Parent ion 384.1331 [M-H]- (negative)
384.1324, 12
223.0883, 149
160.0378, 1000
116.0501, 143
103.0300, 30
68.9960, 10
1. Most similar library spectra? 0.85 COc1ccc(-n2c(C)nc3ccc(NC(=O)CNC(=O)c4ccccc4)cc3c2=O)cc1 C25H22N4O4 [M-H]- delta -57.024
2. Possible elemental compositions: C21H18F3N3O (+0.5 ppm), C12H21F2N5O7 (-1.4 ppm), C17H20N7O2P (-3.2 ppm), C10H18F3N9O4 (-7.8 ppm), C15H25F2NO6S (+8.6 ppm); 103 CHNOPSFCl formulas within 10 ppm
3. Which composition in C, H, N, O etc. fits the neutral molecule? C21H18F3N3O
4. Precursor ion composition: C21H17F3N3O-
5. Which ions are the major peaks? 223.0883 C14H11N2O-; 160.0378 C7H5F3N-; 116.0501 C8H6N-
6. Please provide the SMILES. Cc1ccc(C(NC(=O)c2ccc(C(F)(F)F)nc2C)c2ccccn2)cc1
7. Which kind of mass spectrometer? Bruker timsTOF Pro 2
8. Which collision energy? 40 eV
9. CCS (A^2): 196.4
